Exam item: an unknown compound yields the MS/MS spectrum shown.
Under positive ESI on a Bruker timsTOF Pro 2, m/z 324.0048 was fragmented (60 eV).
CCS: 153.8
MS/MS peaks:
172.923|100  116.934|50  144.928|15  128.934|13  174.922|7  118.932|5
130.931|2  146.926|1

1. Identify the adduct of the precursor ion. [M+H]+
2. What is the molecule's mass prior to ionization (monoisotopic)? 322.9969
3. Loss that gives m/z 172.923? C6H11F2NO
4. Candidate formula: C11H12BrF2NO3
5. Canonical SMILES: O=C(c1occc1Br)N1CCC(F)(F)C(CO)C1
